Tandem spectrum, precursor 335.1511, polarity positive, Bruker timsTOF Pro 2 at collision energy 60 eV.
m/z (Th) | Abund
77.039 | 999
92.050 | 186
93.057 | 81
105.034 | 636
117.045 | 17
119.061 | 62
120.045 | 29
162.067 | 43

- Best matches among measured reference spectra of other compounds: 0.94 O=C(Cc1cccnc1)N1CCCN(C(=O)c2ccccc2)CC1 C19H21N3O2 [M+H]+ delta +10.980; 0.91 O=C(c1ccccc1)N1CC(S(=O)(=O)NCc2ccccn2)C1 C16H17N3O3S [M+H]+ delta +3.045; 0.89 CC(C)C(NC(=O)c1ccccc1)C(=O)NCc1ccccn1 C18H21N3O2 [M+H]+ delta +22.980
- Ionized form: [M+H]+
- If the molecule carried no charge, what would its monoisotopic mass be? 334.1430
- What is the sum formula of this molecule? C19H18N4O2
- Connectivity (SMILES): Cc1ccc(-c2nc(C3(NC(=O)c4ccccc4)CCC3)no2)cn1
